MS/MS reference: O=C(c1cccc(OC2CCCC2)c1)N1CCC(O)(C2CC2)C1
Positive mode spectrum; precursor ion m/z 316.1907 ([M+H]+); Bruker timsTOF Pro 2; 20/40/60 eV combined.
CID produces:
S (30-100%): m/z 93.0337,121.0290,189.0919,298.1809
M (5-30%): m/z 65.0387,316.1914
W (0-5%): m/z 230.1177
